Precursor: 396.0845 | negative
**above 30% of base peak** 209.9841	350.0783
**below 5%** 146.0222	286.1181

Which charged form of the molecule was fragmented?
[M+HCOO]-
Formula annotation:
C13H16F3N3O3S
2D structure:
CCCC1C(=O)NCCN1S(=O)(=O)c1ccc(C(F)(F)F)nc1
MS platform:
Bruker timsTOF Pro 2
Energy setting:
20 eV
CCS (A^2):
179.1
